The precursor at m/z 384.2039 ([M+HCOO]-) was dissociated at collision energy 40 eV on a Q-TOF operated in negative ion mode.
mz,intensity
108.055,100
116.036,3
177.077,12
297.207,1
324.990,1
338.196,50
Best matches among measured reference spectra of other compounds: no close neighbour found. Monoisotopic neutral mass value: 339.2059. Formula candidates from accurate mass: C19H25N5O (-0.6 ppm), C13H27F2N5O3 (-7.4 ppm), C11H26FN7O4 (+7.9 ppm); 20 CHNOPSFCl formulas within 10 ppm. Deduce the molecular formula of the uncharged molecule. C19H25N5O. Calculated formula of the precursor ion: C20H26N5O3-. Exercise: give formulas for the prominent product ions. 338.196 C19H24N5O-, 177.077 C8H9N4O-, 108.055 C5H6N3-. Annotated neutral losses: CH2O2 (formic acid from the adduct) to 338.196. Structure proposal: Cc1ccccc1C1(CNC(=O)NC(C)c2nnc3n2CCC3)CC1.
